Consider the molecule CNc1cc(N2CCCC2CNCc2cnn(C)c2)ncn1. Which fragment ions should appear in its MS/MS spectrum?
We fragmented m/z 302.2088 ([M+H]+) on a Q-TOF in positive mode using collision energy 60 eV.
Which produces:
68.0493 2
81.0450 14
84.0819 3
95.0608 100
149.0828 7
163.0972 7
191.1293 14
